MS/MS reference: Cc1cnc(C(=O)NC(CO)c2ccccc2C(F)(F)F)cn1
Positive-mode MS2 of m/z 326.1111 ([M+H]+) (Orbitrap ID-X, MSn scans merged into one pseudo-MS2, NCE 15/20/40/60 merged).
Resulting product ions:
66.034   34%,
91.054   23%,
111.055   100%,
119.049   23%,
128.049   18%,
138.066   83%,
139.050   48%,
141.051   40%,
148.056   43%,
168.062   25%,
188.068   25%,
266.092   18%
